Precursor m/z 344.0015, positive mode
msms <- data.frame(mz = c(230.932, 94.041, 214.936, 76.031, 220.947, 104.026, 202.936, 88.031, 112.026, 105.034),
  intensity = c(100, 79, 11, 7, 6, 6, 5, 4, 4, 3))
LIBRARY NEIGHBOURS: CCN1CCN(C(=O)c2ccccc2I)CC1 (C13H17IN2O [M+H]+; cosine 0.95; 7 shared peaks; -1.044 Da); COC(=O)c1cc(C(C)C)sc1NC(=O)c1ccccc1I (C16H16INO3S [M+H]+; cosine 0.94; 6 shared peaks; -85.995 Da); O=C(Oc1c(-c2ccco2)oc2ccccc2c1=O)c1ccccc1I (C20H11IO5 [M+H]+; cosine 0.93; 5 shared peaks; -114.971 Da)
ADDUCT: [M+H]+
NEUTRAL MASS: 342.9930
FORMULA: C10H10IN5O
SMILES: CCn1nnc(NC(=O)c2ccccc2I)n1
INSTRUMENT: Orbitrap ID-X
COLLISION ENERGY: NCE 60
